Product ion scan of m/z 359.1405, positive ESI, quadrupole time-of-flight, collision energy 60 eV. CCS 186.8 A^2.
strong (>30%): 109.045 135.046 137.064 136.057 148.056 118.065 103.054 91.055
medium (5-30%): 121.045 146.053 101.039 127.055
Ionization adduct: [M+H]+. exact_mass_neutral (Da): 358.1329. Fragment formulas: 137.064 C8H8FN+; 136.057 C8H7FN+; 109.045 C7H6F+. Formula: C19H19FN2O4. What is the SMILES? O=C(O)c1cccc(CNC(=O)N2CCOC(c3ccc(F)cc3)C2)c1. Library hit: 3-({[2-(4-fluorophenyl)morpholine-4-carbonyl]amino}methyl)benzoic acid.
